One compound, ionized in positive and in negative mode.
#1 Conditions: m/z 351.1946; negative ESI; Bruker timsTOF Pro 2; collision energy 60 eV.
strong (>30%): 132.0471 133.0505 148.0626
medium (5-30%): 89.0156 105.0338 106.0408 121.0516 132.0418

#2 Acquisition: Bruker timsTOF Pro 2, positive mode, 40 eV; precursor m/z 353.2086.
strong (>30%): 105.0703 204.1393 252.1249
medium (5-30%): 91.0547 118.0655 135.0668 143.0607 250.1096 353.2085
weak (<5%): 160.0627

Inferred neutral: 352.2019 from 351.1946 as [M-H]-; 352.2013 from 353.2086 as [M+H]+
1. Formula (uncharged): C19H24N6O
2. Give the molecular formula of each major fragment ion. from the [M-H]- precursor, 148.0626 C6H6N5-; 133.0505 C6H5N4-; 121.0516 C5H5N4-
3. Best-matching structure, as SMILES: c12ccc(NCc3ccccc3CN3CCC(O)CC3)nn1c(C)nn2
